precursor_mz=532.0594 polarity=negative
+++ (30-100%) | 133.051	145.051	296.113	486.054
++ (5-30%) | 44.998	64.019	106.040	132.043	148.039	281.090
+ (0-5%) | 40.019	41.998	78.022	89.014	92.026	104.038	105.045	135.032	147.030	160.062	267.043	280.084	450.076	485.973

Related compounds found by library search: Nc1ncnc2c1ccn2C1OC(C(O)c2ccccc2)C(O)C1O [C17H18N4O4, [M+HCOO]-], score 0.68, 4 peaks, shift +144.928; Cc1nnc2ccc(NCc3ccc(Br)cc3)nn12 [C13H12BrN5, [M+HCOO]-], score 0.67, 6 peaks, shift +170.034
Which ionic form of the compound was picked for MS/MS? [M+HCOO]-
Which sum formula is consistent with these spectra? C22H19Cl2N5O2S
Parent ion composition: C23H20Cl2N5O4S-
What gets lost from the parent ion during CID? CH2O2 (formic acid from the adduct) to 486.054
SMILES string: COc1ccc(C(=O)NCCc2nnc3ccc(SCc4ccc(Cl)cc4Cl)nn23)cc1
Which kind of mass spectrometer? Orbitrap ID-X, MSn scans merged into one pseudo-MS2
CE: NCE 15/20/40/60 merged
